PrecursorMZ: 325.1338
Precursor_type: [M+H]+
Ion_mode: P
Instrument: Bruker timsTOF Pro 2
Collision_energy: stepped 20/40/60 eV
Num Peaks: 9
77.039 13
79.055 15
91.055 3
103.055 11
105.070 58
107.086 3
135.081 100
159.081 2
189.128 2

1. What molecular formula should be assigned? C14H20N4O3S
2. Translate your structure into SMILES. COc1cccc(Cn2nnc(C(C)(C)S(C)(=O)=O)n2)c1C
